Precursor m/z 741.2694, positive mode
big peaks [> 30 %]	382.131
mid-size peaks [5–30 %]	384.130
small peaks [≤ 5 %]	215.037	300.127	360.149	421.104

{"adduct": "[2M+Na]+", "formula": "C16H25NO6S", "rdbe": "5", "smiles": "O(C)C(=O)C(C)(CCC)NS(=O)(=O)c1cc(OC)c(OC)cc1C", "instrument": "Bruker timsTOF Pro 2", "collision_energy": "40 eV", "ccs": "271.2"}
